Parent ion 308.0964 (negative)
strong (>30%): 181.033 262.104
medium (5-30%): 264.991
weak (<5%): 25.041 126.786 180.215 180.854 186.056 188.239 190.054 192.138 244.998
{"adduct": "[M-H]-", "neutral_mass": "309.1035", "formula": "C15H19NO4S", "fragments": "190.054 C7H12NO3S-, 186.056 C11H8NO2-, 181.033 C9H9O2S-", "smiles": "CC1OCCC1NC(=O)C1CCS(=O)(=O)c2ccccc21", "instrument": "Bruker timsTOF Pro 2", "collision_energy": "20/40/60 eV combined", "ccs": "181.4"}
